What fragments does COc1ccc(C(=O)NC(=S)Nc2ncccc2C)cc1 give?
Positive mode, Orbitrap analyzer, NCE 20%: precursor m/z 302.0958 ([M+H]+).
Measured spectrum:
# mass,height,annotation
62.0182,25,
99.0260,27,
135.0438,611,C8H7O2+
151.0322,999,C7H7N2S+
152.0704,120,C8H10NO2+
302.0965,79,C15H16N3O2S+
